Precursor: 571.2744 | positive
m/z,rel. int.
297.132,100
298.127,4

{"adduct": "[2M+Na]+", "formula": "C14H18N4O2", "precursor_ion": "C28H36N8NaO4+", "instrument": "Bruker timsTOF Pro 2", "collision_energy": "20 eV", "ccs": "230.3"}
